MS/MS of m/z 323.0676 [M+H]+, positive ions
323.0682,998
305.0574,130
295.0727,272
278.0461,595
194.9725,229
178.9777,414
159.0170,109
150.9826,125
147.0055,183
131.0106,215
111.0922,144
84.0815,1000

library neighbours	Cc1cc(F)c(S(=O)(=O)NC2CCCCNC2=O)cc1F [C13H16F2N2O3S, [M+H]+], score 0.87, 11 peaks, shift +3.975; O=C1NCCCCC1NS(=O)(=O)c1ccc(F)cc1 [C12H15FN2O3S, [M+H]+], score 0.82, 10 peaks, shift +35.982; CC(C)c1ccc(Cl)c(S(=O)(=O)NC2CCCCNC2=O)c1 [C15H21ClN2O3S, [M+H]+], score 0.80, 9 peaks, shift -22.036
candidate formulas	C12H13F3N2O3S (+1.3 ppm), C15H15FN2OS2 (-2.0 ppm), C7H11F5N6OS (-9.9 ppm); 95 CHNOPSFCl formulas within 10 ppm
formula	C12H13F3N2O3S
name	2,3,4-trifluoro-N-(2-oxoazepan-3-yl)benzene-1-sulfonamide
smiles	O=C1NCCCCC1NS(=O)(=O)c1ccc(F)c(F)c1F
instrument	Bruker timsTOF Pro 2
collision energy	20/40/60 eV combined
ccs	163.5
